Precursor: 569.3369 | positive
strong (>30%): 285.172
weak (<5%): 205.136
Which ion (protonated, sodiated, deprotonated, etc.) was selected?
[2M+H]+
Exact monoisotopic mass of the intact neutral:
284.1637
Proposed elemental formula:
C16H20N4O
Interpreted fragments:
285.172 C16H21N4O+
Output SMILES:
CC(=O)N1CC(C)CN(Cc2cc[nH]n2)c2ccccc21
Instrument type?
Bruker timsTOF Pro 2
Energy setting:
20 eV
Collision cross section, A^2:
227.1
